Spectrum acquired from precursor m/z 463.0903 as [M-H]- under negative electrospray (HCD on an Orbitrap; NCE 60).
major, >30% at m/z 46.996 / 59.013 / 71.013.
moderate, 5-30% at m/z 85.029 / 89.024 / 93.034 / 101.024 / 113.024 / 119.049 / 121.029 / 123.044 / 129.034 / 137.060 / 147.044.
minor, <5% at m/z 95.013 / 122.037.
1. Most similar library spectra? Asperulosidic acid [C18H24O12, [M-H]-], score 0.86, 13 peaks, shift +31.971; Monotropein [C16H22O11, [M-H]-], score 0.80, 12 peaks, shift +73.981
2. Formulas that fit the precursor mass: C17H25ClF3O7P (-0.6 ppm), C18H24O12S (-2.7 ppm), C14H26ClF5N2O3S2 (-3.8 ppm); 203 CHNOPSFCl formulas within 5 ppm
3. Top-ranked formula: C18H24O12S
4. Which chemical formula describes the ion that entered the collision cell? C18H23O12S-
5. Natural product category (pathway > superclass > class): Terpenoids; Monoterpenoids
6. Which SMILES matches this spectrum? CSC(=O)OCC1=CC(O)C2C(C(=O)O)=COC(OC3OC(CO)C(O)C(O)C3O)C12
7. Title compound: paederosidic acid
